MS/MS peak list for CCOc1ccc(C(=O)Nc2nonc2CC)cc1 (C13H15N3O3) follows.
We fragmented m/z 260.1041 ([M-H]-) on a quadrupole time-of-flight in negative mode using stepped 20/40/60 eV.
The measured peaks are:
data = {89.026: 3, 92.026: 43, 104.026: 10, 117.021: 19, 120.021: 47, 132.033: 7, 160.027: 18, 161.072: 7, 176.023: 100, 189.067: 28, 205.061: 34, 260.104: 13}
CCS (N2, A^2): 164.6
